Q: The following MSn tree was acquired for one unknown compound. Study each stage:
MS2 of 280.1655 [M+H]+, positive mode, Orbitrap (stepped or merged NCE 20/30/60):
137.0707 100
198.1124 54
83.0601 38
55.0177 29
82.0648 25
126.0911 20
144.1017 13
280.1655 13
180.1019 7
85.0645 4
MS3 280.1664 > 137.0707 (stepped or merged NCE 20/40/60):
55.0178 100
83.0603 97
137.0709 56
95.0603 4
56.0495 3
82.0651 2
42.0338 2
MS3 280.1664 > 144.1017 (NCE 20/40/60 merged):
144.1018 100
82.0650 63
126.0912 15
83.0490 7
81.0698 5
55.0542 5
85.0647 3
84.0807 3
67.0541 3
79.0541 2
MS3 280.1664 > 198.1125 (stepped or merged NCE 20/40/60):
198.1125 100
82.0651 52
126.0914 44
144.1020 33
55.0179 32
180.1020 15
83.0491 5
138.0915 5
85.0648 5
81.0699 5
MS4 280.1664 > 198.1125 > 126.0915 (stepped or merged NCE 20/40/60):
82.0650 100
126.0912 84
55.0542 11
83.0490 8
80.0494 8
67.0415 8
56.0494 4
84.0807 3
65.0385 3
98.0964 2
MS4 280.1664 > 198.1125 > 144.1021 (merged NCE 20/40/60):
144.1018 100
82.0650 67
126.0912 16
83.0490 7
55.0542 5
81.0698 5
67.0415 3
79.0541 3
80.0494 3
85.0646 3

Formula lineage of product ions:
C14H22N3O3+ -(C7H13NO2)-> C7H9N2O+
C14H22N3O3+ -(C7H8N2O)-> C7H14NO2+
C14H22N3O3+ -(C4H6N2)-> C10H16NO3+ -(C3H4O2)-> C7H12NO+
C14H22N3O3+ -(C4H6N2)-> C10H16NO3+ -(C3H2O)-> C7H14NO2+
- Give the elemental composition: C14H21N3O3
- In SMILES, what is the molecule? Cc1cnn(CCC(=O)N2CCC(CC(=O)O)CC2)c1
